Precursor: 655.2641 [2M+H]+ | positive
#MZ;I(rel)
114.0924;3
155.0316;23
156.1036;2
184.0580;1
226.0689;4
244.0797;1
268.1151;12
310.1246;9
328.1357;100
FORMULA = C16H19F2NO4
FRAGMENTS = 328.1357 C16H20F2NO4+, 310.1246 C16H18F2NO3+, 114.0924 C6H12NO+
RDBE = 7
SMILES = C1COC(CN(CCC(=O)O)C(=O)c2cc(F)c(C)cc2F)C1
INSTRUMENT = Bruker timsTOF Pro 2
COLLISION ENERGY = stepped 20/40/60 eV
CCS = 242.1
